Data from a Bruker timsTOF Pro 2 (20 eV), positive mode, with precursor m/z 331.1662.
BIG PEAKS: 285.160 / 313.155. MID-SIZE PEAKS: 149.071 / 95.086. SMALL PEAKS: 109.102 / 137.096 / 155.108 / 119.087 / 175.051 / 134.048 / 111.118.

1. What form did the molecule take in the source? [M+H]+
2. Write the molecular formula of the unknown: C18H22N2O4
3. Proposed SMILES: COc1ccc(C#N)cc1NC(=O)CC1(C(=O)O)CCCCCC1
